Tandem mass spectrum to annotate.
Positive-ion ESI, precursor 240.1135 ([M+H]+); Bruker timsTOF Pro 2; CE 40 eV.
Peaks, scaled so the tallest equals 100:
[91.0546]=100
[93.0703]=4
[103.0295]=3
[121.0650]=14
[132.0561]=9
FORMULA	C14H13N3O
SMILES	COc1ccccc1CNc1ccc(C#N)cn1
